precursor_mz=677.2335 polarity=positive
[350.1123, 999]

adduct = [2M+Na]+
formula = C17H17N3O4
fragments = 350.1123 C17H17N3NaO4+
rdbe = 11
instrument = Bruker timsTOF Pro 2
collision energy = 40 eV
ccs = 247.8
